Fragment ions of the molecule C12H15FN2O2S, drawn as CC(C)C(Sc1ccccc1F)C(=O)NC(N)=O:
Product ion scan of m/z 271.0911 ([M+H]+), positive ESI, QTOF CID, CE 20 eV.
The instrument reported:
183.065:100[C10H12FS+] 141.018:9[C7H6FS+] 185.062:7 83.050:4[C5H7O+] 271.092:3[C12H16FN2O2S+]
Collision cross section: 156.2
